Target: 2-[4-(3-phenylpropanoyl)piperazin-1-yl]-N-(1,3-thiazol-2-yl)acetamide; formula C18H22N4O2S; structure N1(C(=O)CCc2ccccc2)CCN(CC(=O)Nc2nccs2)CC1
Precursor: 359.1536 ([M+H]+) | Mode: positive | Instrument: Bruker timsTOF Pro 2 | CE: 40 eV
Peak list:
strong (>30%): 99.092 231.150
medium (5-30%): 105.071 176.108 202.124
weak (<5%): 101.018 91.055 227.098 70.065 84.068 82.065 127.087
CCS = 176.9
